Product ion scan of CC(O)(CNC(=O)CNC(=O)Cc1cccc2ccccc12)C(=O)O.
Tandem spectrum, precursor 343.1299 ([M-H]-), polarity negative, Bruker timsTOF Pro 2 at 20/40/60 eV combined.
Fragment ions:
strong (>30%): 175.0721 343.1303
medium (5-30%): 99.0196 118.0512 129.0671 141.0710 155.0465 297.1250
weak (<5%): 72.0451 157.0627 242.0806
Collision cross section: 180.8
